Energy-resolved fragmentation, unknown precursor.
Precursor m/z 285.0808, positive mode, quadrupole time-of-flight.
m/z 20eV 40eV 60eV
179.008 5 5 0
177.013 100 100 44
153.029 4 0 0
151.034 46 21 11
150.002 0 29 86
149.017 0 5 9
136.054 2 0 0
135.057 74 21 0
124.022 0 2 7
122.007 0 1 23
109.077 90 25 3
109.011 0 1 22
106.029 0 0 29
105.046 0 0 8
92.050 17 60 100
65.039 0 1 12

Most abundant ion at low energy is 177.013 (C8H5N2OS+); at high energy it is 92.050 (C6H6N+).
Selected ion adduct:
[M+H]+
Annotate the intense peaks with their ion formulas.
177.013 C8H5N2OS+, 151.034 C7H7N2S+, 135.057 C7H7N2O+, 109.077 C6H9N2+, 92.050 C6H6N+
Determine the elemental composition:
C14H12N4OS
Structural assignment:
O=C(NCc1ccccn1)Nc1nc2ccccc2s1
